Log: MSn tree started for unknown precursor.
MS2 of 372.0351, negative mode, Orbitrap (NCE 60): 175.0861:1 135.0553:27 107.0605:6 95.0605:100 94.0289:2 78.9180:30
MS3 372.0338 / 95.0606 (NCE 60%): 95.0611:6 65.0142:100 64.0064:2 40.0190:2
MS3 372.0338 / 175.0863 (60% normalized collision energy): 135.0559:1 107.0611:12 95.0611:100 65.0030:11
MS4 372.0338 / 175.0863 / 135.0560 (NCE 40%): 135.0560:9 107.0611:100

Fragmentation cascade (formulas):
C17H15BrN3O2-, minus C12H8BrNO2 gives C5H7N2-
adduct: [M-H]-
formula: C17H16BrN3O2
smiles: Cc1cc(C)n(Cc2ccc(C(=O)Nc3cccc(Br)c3)o2)n1
